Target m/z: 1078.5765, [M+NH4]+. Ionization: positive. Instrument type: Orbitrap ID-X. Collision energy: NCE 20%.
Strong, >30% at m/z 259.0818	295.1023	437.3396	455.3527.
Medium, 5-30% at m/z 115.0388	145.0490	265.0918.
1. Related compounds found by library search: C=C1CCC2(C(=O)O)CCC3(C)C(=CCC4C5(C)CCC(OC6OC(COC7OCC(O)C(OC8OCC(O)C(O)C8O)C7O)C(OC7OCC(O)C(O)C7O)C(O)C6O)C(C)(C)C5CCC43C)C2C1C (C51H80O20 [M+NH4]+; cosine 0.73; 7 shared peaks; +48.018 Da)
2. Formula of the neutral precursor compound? C52H84O22
3. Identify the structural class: Lipids and lipid-like molecules > Prenol lipids
4. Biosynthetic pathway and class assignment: Terpenoids / Triterpenoids
5. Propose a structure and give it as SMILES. C123CCC4C5(C)CCC(OC6OCC(OC7OC(CO)C(O)C(O)C7OC7OCC(O)C(O)C7O)C(O)C6OC6OC(CO)C(O)C(O)C6O)C(C)(C)C5CCC4(C)C1(C)CC(O)C1(CCC(C)(C=O)CC12)CO3
6. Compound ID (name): Ardisiacrispin A
7. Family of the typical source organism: Primulaceae
